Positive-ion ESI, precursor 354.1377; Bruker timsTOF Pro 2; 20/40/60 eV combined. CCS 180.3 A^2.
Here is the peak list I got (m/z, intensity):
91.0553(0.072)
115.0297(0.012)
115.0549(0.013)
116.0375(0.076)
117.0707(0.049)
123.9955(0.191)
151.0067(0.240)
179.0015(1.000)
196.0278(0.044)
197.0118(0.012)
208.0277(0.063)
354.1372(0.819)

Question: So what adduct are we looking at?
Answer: [M+H]+
Question: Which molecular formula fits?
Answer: C20H20ClN3O
Question: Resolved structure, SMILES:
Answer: O=C(c1cc2cc(Cl)ccn2n1)N1CCCCC1Cc1ccccc1
